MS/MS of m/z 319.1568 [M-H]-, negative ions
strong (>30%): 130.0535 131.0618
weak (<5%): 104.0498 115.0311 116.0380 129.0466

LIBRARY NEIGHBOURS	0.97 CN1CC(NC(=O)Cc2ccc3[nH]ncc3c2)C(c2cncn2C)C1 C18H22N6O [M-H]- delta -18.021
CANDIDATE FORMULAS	C19H20N4O (+1.1 ppm), C11H21F5N4O (+1.6 ppm), C14H20F4N4 (+5.2 ppm), C15H26ClFN2O2 (-8.1 ppm); 31 CHNOPSFCl formulas within 10 ppm
FORMULA	C19H20N4O
GROUPS	amide; aniline nitrogen; benzene ring; pyrrolidine; pyrazole
SMILES	O=C(Nc1ccccc1N1CCCC1)c1n[nH]c2ccc(C)cc12
INSTRUMENT	Bruker timsTOF Pro 2
COLLISION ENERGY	60 eV
CCS	183.1
